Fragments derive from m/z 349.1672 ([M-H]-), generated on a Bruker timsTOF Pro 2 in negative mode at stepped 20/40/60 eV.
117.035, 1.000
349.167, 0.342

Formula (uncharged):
C20H22N4O2
Which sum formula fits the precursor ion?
C20H21N4O2-
Elucidated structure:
Cc1cc(N2CCC(NC(=O)c3cc4ccccc4o3)CC2)nc(C)n1
Chemical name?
N-[1-(2,6-dimethylpyrimidin-4-yl)piperidin-4-yl]-1-benzofuran-2-carboxamide
